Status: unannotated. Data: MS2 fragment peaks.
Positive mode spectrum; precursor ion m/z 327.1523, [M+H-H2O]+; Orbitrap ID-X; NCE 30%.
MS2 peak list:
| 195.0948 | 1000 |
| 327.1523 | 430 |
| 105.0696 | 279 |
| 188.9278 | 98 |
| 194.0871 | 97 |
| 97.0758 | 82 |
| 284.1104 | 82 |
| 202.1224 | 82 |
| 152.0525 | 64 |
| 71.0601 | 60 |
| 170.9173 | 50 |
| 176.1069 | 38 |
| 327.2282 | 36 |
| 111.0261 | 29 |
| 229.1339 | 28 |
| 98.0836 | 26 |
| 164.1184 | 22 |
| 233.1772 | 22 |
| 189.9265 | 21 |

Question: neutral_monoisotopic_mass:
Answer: 344.1558
Question: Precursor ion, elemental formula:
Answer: C19H23N2OS+
Question: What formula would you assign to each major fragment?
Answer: 195.0948 C10H15N2S+, 194.0871 C10H14N2S+, 105.0696 C8H9+
Question: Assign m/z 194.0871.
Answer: C10H14N2S+
Question: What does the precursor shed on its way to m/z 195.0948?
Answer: C9H8O
Question: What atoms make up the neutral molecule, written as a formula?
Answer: C19H24N2O2S
Question: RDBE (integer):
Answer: 9
Question: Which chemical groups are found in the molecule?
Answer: amide, alcohol, tertiary amine, benzene ring, piperazine, thiophene
Question: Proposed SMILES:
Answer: Cc1cccc(CC(=O)N2CCN(CC(O)c3cccs3)CC2)c1
